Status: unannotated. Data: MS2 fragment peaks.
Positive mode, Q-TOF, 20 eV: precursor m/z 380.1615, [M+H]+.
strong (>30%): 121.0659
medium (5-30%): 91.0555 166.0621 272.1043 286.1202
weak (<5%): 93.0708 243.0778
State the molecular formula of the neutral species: C21H21N3O4
Elucidated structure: COc1ccccc1CNC(=O)c1ccc(=O)n(CCOc2ccccc2)n1
